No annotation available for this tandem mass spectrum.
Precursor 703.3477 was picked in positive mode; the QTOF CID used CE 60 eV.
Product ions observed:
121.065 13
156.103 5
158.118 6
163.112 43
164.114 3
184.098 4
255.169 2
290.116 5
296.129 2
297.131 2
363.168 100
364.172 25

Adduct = [2M+Na]+
Formula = C20H24N2O3
Smiles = N(C(=O)COc1cc(C(=O)N(C)C)ccc1C)c1ccc(C)c(C)c1
